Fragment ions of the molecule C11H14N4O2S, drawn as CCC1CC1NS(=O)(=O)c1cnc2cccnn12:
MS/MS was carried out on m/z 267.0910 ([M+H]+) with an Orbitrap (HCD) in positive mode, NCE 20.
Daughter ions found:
| m/z | rel. int. | ion |
|---|---|---|
| 84.0807 | 3 | C5H10N+ |
| 120.0556 | 23 | C6H6N3+ |
| 166.0069 | 3 | C6H4N3OS+ |
| 184.0176 | 3 | C6H6N3O2S+ |
| 199.0284 | 22 | C6H7N4O2S+ |
| 267.0909 | 100 | C11H15N4O2S+ |
